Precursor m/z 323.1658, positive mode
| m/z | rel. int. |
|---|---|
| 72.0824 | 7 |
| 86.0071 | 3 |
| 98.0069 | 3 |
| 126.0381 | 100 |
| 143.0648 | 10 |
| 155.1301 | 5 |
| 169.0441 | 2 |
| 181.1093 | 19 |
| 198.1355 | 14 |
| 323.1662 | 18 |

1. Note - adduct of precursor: [M+H]+
2. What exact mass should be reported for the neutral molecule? 322.1576
3. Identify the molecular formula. C14H22N6OS
4. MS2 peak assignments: 198.1355 C8H16N5O+, 181.1093 C8H13N4O+, 155.1301 C7H15N4+, 143.0648 C6H11N2S+, 126.0381 C6H8NS+, 86.0071 C3H4NS+, 72.0824 C4H10N+
5. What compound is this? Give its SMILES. CN(C)CCn1cc(NC(=O)NC(C)(C)c2nccs2)cn1
6. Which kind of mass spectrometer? Bruker timsTOF Pro 2
7. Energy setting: stepped 20/40/60 eV
8. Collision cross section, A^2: 184.8
